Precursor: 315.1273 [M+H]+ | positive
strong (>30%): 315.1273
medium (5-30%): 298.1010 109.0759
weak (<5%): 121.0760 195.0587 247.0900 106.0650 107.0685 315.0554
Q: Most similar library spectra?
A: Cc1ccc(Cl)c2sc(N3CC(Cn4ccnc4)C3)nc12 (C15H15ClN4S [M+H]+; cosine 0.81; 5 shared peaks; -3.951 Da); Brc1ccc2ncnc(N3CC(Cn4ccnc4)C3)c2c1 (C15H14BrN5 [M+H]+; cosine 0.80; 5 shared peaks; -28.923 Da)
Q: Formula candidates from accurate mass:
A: C16H18N4OS (-0.3 ppm), C12H21ClF2N2O3 (-2.7 ppm), C10H21Cl2FN6 (+3.6 ppm), C13H25ClFO3P (-4.3 ppm); 23 CHNOPSFCl formulas within 5 ppm
Q: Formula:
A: C16H18N4OS
Q: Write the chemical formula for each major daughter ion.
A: 298.1010 C16H16N3OS+; 121.0760 C7H9N2+; 109.0759 C6H9N2+
Q: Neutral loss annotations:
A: H3N (ammonia) to 298.1010
Q: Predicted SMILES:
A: CCOc1ccc2nc(N3CC(Cn4ccnc4)C3)sc2c1
Q: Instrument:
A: Orbitrap ID-X
Q: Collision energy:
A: NCE 15%
